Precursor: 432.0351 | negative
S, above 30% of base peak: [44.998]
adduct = [M+HCOO]-
formula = C13H18BrN5O2S
smiles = CCn1cc(S(=O)(=O)N2CC(Cn3cc(Br)cn3)C2)nc1C
instrument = Orbitrap ID-X
collision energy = NCE 60
